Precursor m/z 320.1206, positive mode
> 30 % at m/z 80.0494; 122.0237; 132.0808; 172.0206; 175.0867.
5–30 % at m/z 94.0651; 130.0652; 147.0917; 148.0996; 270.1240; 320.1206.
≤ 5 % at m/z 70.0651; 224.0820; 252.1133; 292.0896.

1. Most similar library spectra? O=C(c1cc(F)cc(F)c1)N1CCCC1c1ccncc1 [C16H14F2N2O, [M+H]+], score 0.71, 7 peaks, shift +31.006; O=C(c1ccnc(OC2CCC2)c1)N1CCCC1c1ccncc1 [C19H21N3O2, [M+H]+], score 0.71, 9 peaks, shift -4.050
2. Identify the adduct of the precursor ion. [M+H]+
3. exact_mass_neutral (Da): 319.1132
4. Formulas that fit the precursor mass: C7H17F3N7O2P (-0.1 ppm), C16H15F2N3O2 (+0.3 ppm), C13H19ClF5N (+2.2 ppm); 26 CHNOPSFCl formulas within 5 ppm
5. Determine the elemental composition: C16H15F2N3O2
6. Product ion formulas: 172.0206 C7H4F2NO2+; 132.0808 C9H10N+; 80.0494 C5H6N+
7. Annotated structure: O=C(c1ccc(OC(F)F)nc1)N1CCCC1c1ccncc1
8. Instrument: Orbitrap ID-X
9. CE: NCE 45
